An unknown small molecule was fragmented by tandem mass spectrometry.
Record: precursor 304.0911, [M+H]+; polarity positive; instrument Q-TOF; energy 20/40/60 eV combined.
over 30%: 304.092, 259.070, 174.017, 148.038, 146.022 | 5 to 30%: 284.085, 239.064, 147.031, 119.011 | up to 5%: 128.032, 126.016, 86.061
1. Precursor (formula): C12H13F3N3O3+
2. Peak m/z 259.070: C11H10F3N2O2+
3. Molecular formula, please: C12H12F3N3O3
4. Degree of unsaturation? 7
5. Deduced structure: NC(=O)C1CN(C(=O)c2ccncc2C(F)(F)F)CCO1
